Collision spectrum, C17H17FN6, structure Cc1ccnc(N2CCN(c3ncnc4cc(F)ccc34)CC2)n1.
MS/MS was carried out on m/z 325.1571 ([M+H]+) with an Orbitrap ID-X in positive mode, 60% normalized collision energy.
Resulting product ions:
# Ion m/z	RA
44.049	3.5
68.049	4.7
95.060	2.2
111.055	12.0
120.055	2.1
121.076	2.2
133.076	2.4
136.087	17.9
145.076	2.8
147.079	11.6
149.051	3.1
162.103	100.0
163.067	41.5
163.098	6.5
190.077	51.6
